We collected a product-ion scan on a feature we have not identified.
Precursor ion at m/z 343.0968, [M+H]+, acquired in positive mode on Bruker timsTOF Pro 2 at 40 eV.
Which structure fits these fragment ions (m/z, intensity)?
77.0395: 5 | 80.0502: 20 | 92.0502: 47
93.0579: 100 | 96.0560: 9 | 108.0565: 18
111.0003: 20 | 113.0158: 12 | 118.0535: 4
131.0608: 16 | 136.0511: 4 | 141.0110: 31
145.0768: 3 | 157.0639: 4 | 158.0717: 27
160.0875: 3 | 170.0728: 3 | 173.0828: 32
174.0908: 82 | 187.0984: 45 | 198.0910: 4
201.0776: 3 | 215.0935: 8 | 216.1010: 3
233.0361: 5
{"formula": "C17H15ClN4O2", "smiles": "c1(NC(=O)COc2cccc(Cl)c2)ccn(Cc2ccncc2)n1"}
